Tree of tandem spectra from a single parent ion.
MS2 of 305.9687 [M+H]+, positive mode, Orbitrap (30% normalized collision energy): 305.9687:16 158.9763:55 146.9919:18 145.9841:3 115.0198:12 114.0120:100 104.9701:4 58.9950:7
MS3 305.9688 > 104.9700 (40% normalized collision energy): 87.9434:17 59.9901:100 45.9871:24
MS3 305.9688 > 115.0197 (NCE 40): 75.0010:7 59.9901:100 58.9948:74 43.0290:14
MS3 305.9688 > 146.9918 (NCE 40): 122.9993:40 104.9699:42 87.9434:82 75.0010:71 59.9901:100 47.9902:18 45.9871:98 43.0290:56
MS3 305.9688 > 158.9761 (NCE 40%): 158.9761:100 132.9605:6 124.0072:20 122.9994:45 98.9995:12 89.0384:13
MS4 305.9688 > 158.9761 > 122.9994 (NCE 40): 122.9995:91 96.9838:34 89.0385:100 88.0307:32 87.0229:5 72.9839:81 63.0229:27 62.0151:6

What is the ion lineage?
C10H10Cl2N3S2+ -(C7H5Cl2S)-> C3H5N3S+
C10H10Cl2N3S2+ -(C7H5Cl2)-> C3H5N3S2+
C10H10Cl2N3S2+ -(C3H5N3S2)-> C7H5Cl2+ -(ClH)-> C7H4Cl+
- Which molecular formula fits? C10H9Cl2N3S2
- What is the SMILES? c1(N)nnc(CSCc2ccc(Cl)cc2Cl)s1
